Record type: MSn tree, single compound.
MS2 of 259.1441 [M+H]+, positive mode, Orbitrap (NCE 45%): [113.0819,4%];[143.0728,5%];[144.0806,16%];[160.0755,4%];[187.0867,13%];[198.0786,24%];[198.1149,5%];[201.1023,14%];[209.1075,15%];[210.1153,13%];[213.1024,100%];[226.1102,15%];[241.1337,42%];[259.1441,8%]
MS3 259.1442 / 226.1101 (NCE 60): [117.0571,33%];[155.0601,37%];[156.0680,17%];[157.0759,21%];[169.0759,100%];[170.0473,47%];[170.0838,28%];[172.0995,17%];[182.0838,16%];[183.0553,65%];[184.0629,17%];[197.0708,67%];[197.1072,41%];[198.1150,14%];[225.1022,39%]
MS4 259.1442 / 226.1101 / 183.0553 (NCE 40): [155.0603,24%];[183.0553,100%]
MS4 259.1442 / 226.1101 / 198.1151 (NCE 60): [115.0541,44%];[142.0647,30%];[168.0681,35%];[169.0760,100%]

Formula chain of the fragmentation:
C15H19N2O2+, minus CH5O gives C14H14N2O+, minus C3H7 gives C11H7N2O+
C15H19N2O2+, minus CH5O gives C14H14N2O+, minus CO gives C13H14N2+
- So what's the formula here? C15H18N2O2
- Candidate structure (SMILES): COc1cccc2c(N3CCCC(O)C3)nccc12
- Name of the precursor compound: (3S)-1-(5-methoxyisoquinolin-1-yl)piperidin-3-ol
